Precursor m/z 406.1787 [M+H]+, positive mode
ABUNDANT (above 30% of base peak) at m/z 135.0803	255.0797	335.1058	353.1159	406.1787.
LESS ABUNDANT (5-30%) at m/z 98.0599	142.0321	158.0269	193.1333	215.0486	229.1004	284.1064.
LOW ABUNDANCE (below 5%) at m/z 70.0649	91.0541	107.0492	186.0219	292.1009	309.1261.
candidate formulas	C21H28FN3S2 (+1.4 ppm), C22H28ClNO4 (+1.8 ppm), C13H24FN9O3S (+1.8 ppm), C20H27N3O4S (-2.0 ppm), C26H22F3N (+2.4 ppm); 58 CHNOPSFCl formulas within 5 ppm
formula	C20H27N3O4S
precursor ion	C20H28N3O4S+
fragments	335.1058 C16H19N2O4S+; 255.0797 C11H15N2O3S+; 142.0321 C6H8NOS+; 135.0803 C9H11O+; 98.0599 C5H8NO+
diagnostic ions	107.0492 = hydroxybenzyl
name	N-[(4-ETHOXYPHENYL)METHYL]-1,2-DIMETHYL-5-(PYRROLIDINE-1-CARBONYL)-1H-PYRROLE-3-SULFONAMIDE
smiles	CCOc1ccc(CNS(=O)(=O)c2cc(C(=O)N3CCCC3)n(C)c2C)cc1
instrument	Orbitrap ID-X
collision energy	NCE 20
